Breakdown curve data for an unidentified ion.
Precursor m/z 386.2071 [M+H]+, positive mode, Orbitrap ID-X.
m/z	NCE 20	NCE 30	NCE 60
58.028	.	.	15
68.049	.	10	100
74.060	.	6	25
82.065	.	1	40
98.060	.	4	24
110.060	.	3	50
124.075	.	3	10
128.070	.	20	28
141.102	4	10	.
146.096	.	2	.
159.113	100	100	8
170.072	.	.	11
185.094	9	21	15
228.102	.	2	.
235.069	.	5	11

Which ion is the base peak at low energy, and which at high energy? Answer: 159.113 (C7H15N2O2+) and 68.049 (C4H6N+), respectively.
{"fragments": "159.113 C7H15N2O2+; 141.102 C7H13N2O+; 128.070 C6H10NO2+; 124.075 C7H10NO+; 110.060 C6H8NO+; 98.060 C5H8NO+; 82.065 C5H8N+; 74.060 C3H8NO+", "formula": "C21H27N3O4", "smiles": "CNC(=O)CC1CN(C(=O)NCCc2ccc(OC)c3ccccc23)CC1O"}
